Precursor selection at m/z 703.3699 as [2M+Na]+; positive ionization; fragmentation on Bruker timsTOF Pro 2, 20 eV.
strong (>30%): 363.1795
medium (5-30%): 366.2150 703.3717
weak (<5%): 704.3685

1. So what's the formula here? C19H24N4O2
2. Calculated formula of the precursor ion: C38H48N8NaO4+
3. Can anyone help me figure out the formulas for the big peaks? 363.1795 C19H24N4NaO2+
